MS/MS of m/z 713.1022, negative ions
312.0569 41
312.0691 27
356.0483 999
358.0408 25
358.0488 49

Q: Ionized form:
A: [2M-H]-
Q: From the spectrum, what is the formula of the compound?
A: C14H16ClN3O4S
Q: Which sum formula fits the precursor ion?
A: C28H31Cl2N6O8S2-
Q: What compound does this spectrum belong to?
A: 2-chloro-4-methyl-5-[2-(propan-2-yl)-1H-imidazole-4-sulfonamido]benzoic acid
Q: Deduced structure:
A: Cc1cc(Cl)c(C(=O)O)cc1NS(=O)(=O)c1c[nH]c(C(C)C)n1
Q: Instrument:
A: Bruker timsTOF Pro 2
Q: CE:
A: 20 eV
Q: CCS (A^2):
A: 248.4
